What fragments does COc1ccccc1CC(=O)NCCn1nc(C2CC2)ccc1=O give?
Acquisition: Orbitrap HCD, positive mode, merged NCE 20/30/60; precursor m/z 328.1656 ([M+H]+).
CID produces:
91.0538 166 C7H7+
93.0695 69 C7H9+
109.0644 67 C7H9O+
119.0599 75 C7H7N2+
120.0440 28 C7H6NO+
121.0645 463 C8H9O+
163.0864 999 C9H11N2O+
180.1130 728 C9H14N3O+
192.1018 331 C11H14NO2+
328.1651 251 C18H22N3O3+
